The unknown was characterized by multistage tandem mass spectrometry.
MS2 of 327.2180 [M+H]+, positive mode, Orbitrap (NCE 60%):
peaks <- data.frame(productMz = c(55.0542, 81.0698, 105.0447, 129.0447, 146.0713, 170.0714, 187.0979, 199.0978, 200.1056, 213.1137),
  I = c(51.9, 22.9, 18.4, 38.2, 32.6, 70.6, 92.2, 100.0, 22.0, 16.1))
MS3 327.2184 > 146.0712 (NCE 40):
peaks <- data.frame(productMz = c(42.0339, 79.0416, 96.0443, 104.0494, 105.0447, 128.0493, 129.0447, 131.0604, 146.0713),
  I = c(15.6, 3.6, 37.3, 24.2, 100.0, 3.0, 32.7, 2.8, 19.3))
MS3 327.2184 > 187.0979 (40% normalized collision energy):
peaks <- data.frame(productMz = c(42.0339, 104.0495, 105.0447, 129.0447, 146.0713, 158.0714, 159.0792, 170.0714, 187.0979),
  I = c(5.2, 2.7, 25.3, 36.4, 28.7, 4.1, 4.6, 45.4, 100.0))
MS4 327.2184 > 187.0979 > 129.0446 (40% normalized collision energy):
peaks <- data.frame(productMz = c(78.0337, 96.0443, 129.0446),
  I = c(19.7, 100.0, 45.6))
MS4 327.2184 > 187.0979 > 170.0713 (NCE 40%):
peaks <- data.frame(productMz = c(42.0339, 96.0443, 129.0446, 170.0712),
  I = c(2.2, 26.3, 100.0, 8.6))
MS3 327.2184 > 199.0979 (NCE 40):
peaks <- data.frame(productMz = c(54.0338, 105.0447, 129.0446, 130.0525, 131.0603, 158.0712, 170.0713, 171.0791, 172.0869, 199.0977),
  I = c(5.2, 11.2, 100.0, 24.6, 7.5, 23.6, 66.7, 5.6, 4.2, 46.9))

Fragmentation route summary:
C19H27N4O+ -(C11H19NO)-> C8H8N3+
C19H27N4O+ -(C9H16O)-> C10H11N4+ -(C2H6N2)-> C8H5N2+
C19H27N4O+ -(C9H16O)-> C10H11N4+ -(H3N)-> C10H8N3+
C19H27N4O+ -(C8H16O)-> C11H11N4+
{"formula": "C19H26N4O", "smiles": "C1(C)CC(CCNc2cc(-c3ccccn3)nc(C)n2)CC(C)O1"}
